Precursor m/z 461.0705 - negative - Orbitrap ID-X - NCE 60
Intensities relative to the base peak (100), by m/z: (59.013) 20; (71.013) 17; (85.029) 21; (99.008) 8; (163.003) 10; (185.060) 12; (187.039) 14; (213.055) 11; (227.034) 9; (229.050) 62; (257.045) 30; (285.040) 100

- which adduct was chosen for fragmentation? [M-H]-
- Which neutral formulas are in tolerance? C11H18ClF6N6O3P (+1.5 ppm), C15H22ClF2N2O8P (+1.6 ppm), C15H19FN6O6S2 (-3.0 ppm), C14H11F5N10OS (+4.2 ppm), C21H18O12 (-4.4 ppm); 212 CHNOPSFCl formulas within 5 ppm
- Predicted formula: C21H18O12
- Assign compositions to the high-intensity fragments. 285.040 C15H9O6-; 257.045 C14H9O5-; 163.003 C8H3O4-; 99.008 C4H3O3-; 85.029 C4H5O2-; 71.013 C3H3O2-; 59.013 C2H3O2-
- Neutral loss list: C6H8O6 (an anhydro-hexuronic acid) to 285.040
- Chemical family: Phenylpropanoids and polyketides > Flavonoids
- Natural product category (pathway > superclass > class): Shikimates and Phenylpropanoids > Flavonoids
- Report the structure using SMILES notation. O=C(O)C1OC(Oc2c(-c3ccc(O)cc3)oc3cc(O)cc(O)c3c2=O)C(O)C(O)C1O
- Name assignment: Kaempferol 3-O-glucuronide
- Isolated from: Centella asiatica, Phaseolus vulgaris, Foeniculum vulgare, Centella erecta, among others
